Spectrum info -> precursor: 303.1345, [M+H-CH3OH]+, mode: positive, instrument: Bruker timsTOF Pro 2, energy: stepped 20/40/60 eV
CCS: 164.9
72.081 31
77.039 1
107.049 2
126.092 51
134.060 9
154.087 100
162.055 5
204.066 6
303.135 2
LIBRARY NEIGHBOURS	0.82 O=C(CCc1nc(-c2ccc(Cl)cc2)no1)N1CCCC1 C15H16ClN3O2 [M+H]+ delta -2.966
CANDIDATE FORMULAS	C17H22N2O5 (+1.7 ppm), C14H26ClF3O3 (+3.5 ppm), C11H24F2N2O7 (-5.1 ppm), C12H26Cl2F2N4 (+9.5 ppm); 49 CHNOPSFCl formulas within 10 ppm
FORMULA	C17H22N2O5
SMILES	COC(=O)C(C)(C)N(C)C(=O)CCN1C(=O)COc2ccccc21
